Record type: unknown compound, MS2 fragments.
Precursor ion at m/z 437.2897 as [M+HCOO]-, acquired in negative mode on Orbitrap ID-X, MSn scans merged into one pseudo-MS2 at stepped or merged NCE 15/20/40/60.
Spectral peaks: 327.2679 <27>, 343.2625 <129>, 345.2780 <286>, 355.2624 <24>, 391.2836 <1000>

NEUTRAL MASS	392.2927
PRECURSOR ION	C25H41O6-
FRAGMENTS	391.2836 C24H39O4-, 345.2780 C23H37O2-, 343.2625 C23H35O2-
NEUTRAL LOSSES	CH2O2 (formic acid from the adduct) to 391.2836
FORMULA	C24H40O4
RDBE	5
CLASS	Steroids and steroid derivatives / Bile acids, alcohols and derivatives
NP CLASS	Terpenoids / Steroids / Cholane steroids
GROUPS	carboxylic acid, alcohol, steroid-type tetracycle
SMILES	CC(CCC(=O)O)C1CCC2C3CCC4CC(O)CCC4(C)C3CC(O)C12C
NAME	Deoxycholic acid
REPORTED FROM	Homo sapiens
